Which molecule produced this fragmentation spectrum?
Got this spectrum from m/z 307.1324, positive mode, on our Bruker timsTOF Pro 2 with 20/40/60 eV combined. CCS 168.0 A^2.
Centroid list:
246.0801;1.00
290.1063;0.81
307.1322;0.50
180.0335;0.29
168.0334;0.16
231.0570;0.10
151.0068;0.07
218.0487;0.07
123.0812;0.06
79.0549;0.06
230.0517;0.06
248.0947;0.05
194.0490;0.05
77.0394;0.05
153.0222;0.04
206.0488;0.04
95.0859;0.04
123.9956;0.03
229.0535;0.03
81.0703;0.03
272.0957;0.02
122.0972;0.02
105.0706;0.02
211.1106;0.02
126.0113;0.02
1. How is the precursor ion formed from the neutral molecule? [M+H]+
2. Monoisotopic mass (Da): 306.1247
3. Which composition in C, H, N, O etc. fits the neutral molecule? C15H19ClN4O
4. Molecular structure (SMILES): c1(N2CCCC(CC(N)=O)CC2)ncc(Cl)c(C)c1C#N
